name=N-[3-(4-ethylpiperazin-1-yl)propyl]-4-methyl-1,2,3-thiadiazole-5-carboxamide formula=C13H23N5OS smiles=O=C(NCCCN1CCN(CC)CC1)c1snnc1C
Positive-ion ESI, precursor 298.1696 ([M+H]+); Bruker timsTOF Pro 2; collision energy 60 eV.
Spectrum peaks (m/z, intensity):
98.990 100
84.081 38 C5H10N+
70.995 36
70.065 13 C4H8N+
98.085 11 C5H10N2+
101.042 8
97.077 8 C5H9N2+
112.100 7 C6H12N2+
127.123 6 C7H15N2+
73.011 4
100.022 3
156.048 2
125.106 2 C7H13N2+
Ion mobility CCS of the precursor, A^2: 171.7
